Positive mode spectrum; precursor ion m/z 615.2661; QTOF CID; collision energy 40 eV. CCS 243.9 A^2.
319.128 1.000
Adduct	[2M+Na]+
Formula	C15H16N6O
Precursor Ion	C30H32N12NaO2+
Fragments	319.128 C15H16N6NaO+
